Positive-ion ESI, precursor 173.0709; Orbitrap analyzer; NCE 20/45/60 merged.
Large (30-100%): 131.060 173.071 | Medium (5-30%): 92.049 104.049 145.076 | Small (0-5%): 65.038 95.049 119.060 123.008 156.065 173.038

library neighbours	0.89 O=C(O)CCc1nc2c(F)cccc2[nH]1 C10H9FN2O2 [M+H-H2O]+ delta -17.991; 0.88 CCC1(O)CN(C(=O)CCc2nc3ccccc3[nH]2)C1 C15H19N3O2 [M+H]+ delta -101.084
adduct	[M+H-H2O]+
formula	C10H10N2O2
fragments	145.076 C9H9N2+, 131.060 C8H7N2+
class	Benzimidazoles
name	Procodazole
smiles	O=C(O)CCc1nc2ccccc2[nH]1
